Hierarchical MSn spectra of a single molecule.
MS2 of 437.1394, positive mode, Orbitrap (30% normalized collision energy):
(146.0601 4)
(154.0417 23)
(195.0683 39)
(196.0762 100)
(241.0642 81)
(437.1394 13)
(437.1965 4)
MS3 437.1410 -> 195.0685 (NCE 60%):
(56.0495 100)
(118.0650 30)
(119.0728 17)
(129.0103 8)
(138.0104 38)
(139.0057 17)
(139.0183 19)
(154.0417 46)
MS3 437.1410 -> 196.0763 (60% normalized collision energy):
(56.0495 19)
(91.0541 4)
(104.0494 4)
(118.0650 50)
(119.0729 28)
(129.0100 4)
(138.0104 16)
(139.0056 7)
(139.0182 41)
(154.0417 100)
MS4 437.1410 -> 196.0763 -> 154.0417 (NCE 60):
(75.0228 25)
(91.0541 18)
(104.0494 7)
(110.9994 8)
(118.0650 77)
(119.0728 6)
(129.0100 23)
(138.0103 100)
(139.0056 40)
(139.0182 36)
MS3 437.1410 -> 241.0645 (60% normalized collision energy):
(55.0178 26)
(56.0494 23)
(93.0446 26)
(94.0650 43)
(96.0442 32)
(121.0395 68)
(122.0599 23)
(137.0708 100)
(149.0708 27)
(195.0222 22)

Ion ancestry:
C20H26ClN4O3S+ -(C10H14N2O3S)-> C10H12ClN2+
{"adduct": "[M+H]+", "formula": "C20H25ClN4O3S", "name": "8-{[4-(4-CHLOROPHENYL)PIPERAZIN-1-YL]SULFONYL}-2-ETHYL-1H,2H,3H,4H,5H-PYRROLO[1,2-A][1,4]DIAZEPIN-1-ONE", "smiles": "CCN1CCCn2cc(S(=O)(=O)N3CCN(c4ccc(Cl)cc4)CC3)cc2C1=O"}
